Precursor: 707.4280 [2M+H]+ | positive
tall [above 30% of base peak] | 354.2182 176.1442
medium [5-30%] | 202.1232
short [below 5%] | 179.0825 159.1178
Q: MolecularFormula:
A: C21H27N3O2
Q: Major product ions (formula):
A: 354.2182 C21H28N3O2+; 202.1232 C13H16NO+; 176.1442 C12H18N+
Q: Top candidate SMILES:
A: CCc1c(C(=O)N2C(C)CC(c3ccccc3)C2C)[nH]c(C)c1C(N)=O
Q: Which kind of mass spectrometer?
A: Bruker timsTOF Pro 2
Q: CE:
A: 40 eV
Q: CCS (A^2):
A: 267.1
